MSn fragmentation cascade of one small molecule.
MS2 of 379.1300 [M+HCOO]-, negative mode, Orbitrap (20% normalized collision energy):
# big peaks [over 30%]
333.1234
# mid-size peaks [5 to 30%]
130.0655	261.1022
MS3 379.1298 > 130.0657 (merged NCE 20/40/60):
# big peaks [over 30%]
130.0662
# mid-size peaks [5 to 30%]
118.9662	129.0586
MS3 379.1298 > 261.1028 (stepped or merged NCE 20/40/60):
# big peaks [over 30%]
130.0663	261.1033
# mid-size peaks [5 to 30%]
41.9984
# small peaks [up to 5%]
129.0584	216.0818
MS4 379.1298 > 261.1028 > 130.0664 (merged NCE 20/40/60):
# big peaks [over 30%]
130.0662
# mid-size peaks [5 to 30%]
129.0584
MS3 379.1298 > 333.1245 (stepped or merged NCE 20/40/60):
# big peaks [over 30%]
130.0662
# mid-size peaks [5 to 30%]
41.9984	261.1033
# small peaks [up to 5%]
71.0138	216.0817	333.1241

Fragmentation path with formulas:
C21H19N2O5- -(C12H11NO5)-> C9H8N-
C21H19N2O5- -(C4H6O4)-> C17H13N2O- -(C8H5NO)-> C9H8N-
C21H19N2O5- -(CH2O2)-> C20H17N2O3-
FORMULA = C20H18N2O3
NAME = 3-[1-(2-methyl-1H-indol-3-yl)-3-oxo-1,3-dihydro-2H-isoindol-2-yl]propanoic acid
SMILES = C(CC(=O)O)N1C(=O)c2ccccc2C1c1c(C)[nH]c2ccccc12
